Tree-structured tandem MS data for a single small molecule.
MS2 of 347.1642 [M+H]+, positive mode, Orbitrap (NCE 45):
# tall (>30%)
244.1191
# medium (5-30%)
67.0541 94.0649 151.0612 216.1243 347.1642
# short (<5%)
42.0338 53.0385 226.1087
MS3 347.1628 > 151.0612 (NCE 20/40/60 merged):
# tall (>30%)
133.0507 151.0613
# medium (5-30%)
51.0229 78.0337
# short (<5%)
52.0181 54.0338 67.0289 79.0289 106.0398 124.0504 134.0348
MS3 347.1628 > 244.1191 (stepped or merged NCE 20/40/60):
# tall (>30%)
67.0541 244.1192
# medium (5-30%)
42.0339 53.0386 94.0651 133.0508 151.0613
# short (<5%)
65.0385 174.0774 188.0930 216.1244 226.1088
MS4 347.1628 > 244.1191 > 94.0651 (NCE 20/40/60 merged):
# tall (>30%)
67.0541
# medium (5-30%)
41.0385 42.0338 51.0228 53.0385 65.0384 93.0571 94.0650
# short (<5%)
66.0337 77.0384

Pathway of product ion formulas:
C16H23N6OS+ -(C4H9NS)-> C12H14N5O+ -(C6H6N4O)-> C6H8N+
Question: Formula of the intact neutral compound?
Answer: C16H22N6OS
Question: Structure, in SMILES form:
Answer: Cn1ncc2c(N3CCCC(C(=O)N4CCSCC4)C3)ncnc21
